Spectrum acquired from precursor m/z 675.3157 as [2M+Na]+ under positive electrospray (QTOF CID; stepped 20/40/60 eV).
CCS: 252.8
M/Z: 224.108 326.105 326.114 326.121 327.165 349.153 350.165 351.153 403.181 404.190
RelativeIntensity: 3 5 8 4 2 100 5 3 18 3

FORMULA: C19H22N2O3
FRAGMENTS: 349.153 C19H22N2NaO3+
RDBE: 10
NAME: 3-(4-hydroxy-6-methyl-2-oxo-1,2-dihydropyridin-1-yl)-N-(2-methyl-2,3-dihydro-1H-inden-1-yl)propanamide
SMILES: Cc1cc(O)cc(=O)n1CCC(=O)NC1c2ccccc2CC1C
